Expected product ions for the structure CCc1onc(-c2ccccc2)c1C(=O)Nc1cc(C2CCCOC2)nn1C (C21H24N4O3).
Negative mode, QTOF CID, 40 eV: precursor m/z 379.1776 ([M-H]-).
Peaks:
**> 30 %** 96.0462 [C5H6NO-], 157.0531, 165.0913, 172.0770 [C11H10NO-], 180.1146 [C9H14N3O-], 379.1791 [C21H23N4O3-]
**5–30 %** 115.0425 [C8H5N-], 323.1515 [C18H19N4O2-]
CCS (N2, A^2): 201.2
